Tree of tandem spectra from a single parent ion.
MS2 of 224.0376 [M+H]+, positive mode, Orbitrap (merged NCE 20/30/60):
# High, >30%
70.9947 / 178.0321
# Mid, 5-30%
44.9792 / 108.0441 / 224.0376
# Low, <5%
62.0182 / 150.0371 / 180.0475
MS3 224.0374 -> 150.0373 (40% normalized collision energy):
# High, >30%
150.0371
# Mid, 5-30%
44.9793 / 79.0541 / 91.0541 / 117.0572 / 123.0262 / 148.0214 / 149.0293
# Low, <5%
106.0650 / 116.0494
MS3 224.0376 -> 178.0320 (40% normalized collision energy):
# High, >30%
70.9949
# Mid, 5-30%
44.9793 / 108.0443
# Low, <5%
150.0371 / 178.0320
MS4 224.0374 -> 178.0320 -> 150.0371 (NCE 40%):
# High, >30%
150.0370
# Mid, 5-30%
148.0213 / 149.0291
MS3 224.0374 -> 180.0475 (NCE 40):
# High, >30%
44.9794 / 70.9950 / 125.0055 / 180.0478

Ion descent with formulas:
C10H10NO3S+ -(C2H2O3)-> C8H8NS+
C10H10NO3S+ -(CH2O2)-> C9H8NOS+ -(CO)-> C8H8NS+
C10H10NO3S+ -(CO2)-> C9H10NOS+
Molecular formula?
C10H9NO3S
Proposed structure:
Cc1ccc(-c2nc(CC(=O)O)cs2)o1
